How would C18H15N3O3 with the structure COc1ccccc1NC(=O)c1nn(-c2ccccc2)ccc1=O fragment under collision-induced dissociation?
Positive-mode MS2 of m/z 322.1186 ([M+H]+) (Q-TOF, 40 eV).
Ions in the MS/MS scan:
strong (>30%): 171.0560
medium (5-30%): 304.1089 159.0564 145.0532 143.0610 142.0535 117.0578 116.0504
weak (<5%): 199.0511 144.0519 132.0453 104.0501
